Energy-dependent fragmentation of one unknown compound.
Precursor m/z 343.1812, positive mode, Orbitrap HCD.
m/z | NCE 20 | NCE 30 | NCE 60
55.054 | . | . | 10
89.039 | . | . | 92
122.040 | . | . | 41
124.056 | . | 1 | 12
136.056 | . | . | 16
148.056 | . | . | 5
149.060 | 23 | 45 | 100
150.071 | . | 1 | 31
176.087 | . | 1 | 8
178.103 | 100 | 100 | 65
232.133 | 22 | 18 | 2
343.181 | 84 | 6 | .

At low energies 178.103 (C11H13FN+) dominates the spectrum; 149.060 (C9H9O2+) does so at high energies.
Question: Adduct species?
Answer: [M+H]+
Question: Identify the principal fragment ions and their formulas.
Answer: 232.133 C14H18NO2+; 178.103 C11H13FN+; 150.071 C9H9FN+; 149.060 C9H9O2+; 136.056 C8H7FN+; 124.056 C7H7FN+; 122.040 C7H5FN+; 89.039 C7H5+
Question: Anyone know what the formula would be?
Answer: C20H23FN2O2
Question: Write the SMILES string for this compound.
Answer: COCc1ccc(C(=O)NC2CCCN(c3ccccc3F)C2)cc1
